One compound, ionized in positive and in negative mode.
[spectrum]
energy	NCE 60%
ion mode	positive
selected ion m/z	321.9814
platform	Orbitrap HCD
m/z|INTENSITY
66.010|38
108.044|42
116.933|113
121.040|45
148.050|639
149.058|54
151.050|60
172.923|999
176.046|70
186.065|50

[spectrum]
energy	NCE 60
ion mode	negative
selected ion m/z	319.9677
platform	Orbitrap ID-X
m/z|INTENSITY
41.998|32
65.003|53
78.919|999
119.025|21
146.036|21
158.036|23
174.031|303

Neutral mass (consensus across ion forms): 320.9741 from 321.9814 as [M+H]+; 320.9750 from 319.9677 as [M-H]-
1. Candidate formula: C12H8BrN3O3
2. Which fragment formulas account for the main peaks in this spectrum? from the [M-H]- precursor, 174.031 C8H4N3O2-; 78.919 Br-; 65.003 C4HO-; 41.998 CNO-
3. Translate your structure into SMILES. O=C(Nc1ccc2[nH]c(=O)[nH]c2c1)c1ccc(Br)o1
4. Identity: 5-bromo-N-(2-oxo-1,3-dihydrobenzimidazol-5-yl)furan-2-carboxamide
